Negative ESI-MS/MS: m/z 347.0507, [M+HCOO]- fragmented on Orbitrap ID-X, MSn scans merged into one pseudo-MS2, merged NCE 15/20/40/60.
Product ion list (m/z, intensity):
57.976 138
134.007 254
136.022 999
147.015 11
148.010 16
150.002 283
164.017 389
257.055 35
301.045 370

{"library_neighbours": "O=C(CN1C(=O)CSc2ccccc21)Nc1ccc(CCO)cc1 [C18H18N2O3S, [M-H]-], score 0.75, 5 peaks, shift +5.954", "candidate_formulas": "C15H11FN2O2S (-0.1 ppm), C8H15ClN2O8 (+2.7 ppm), C10H11F5N2OS (+4.2 ppm); 32 CHNOPSFCl formulas within 5 ppm", "formula": "C15H11FN2O2S", "fragments": "301.045 C15H10FN2O2S-; 257.055 C14H10FN2S-; 164.017 C8H6NOS-; 150.002 C7H4NOS-; 136.022 C7H6NS-; 134.007 C7H4NS-", "smiles": "O=C(Cn1c(=O)sc2ccccc21)Nc1cccc(F)c1"}
